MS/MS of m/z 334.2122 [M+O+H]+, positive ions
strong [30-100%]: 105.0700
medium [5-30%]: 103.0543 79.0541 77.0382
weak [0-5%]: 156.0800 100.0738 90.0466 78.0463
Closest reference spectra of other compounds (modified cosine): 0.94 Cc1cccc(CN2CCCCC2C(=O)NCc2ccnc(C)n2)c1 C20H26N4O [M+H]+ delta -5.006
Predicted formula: C18H27N3O2
Report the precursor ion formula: C18H28N3O3+
Which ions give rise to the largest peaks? 105.0700 C8H9+, 103.0543 C8H7+, 79.0541 C6H7+
Q: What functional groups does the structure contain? alcohol; tertiary amine; urea; benzene ring; piperidine; pyrrolidine
What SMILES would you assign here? Cc1ccc(CN2CCC(NC(=O)N3CCC(O)CC3)C2)cc1
Which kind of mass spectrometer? Bruker timsTOF Pro 2
Which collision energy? 60 eV
CCS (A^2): 185.8
